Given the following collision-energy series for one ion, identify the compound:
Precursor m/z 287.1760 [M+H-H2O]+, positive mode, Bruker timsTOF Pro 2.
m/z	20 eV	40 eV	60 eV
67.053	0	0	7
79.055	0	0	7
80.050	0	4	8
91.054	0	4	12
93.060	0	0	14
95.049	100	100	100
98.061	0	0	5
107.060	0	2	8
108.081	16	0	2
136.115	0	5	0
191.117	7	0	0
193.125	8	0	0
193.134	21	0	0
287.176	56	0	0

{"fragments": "193.134 C11H17N2O+; 108.081 C7H10N+; 95.049 C6H7O+; 91.054 C7H7+", "formula": "C17H24N2O3", "smiles": "Cc1ccc(CN(C(=O)CN2CC(O)C3(CC3)C2)C2CC2)o1"}
